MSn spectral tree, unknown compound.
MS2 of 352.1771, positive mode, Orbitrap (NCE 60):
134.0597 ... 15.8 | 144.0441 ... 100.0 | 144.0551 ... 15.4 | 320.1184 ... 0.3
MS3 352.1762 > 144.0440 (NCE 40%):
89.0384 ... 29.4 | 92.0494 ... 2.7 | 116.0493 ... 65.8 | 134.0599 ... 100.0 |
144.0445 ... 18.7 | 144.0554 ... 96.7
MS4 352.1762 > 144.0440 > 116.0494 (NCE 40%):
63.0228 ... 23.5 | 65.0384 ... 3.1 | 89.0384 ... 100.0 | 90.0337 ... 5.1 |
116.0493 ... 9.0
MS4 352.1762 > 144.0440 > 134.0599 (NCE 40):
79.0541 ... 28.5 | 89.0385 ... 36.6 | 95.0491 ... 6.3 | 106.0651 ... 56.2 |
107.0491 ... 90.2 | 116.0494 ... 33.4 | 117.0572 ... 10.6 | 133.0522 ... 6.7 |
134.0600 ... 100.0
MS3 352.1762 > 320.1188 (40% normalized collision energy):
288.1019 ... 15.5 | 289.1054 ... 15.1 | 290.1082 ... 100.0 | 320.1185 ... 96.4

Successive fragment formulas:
C19H22N5O2+ -(C10H16N4O)-> C9H6NO+ -(CO)-> C8H6N+
ADDUCT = [M+H]+
FORMULA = C19H21N5O2
SMILES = CN(C)c1cncc(OC2CCN(C(=O)c3ccc4[nH]ccc4c3)C2)n1
